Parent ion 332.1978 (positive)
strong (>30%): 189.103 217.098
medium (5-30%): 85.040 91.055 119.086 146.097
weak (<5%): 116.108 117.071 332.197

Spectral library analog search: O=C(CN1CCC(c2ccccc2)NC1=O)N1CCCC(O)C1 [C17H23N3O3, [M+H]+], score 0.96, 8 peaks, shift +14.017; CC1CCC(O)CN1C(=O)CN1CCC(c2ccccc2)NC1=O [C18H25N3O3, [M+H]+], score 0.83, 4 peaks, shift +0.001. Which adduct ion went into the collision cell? [M+H]+. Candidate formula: C18H25N3O3. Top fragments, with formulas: 217.098 C12H13N2O2+, 189.103 C11H13N2O+, 146.097 C10H12N+, 119.086 C9H11+, 91.055 C7H7+. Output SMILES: c1cccc(C2CCN(CC(=O)N3CC(C)CC(O)C3)C(=O)N2)c1. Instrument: Bruker timsTOF Pro 2. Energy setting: stepped 20/40/60 eV. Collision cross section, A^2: 181.6.
